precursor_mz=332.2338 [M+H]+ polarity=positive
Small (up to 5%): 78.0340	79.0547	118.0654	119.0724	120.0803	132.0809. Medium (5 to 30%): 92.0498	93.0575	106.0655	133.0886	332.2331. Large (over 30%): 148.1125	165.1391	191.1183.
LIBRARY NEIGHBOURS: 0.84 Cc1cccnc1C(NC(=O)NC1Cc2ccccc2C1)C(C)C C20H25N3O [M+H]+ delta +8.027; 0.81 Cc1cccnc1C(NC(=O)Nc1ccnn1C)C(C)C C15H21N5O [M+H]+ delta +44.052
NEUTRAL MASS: 331.2260
FORMULA: C19H29N3O2
FRAGMENTS: 191.1183 C11H15N2O+, 165.1391 C10H17N2+, 148.1125 C10H14N+, 106.0655 C7H8N+, 93.0575 C6H7N+
GROUPS: urea, pyridine
SMILES: C1CC(NC(=O)NC(CC(C)C)c2ccccn2)CC(C2CC2)O1
INSTRUMENT: Bruker timsTOF Pro 2
COLLISION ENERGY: 20/40/60 eV combined
CCS: 188.6
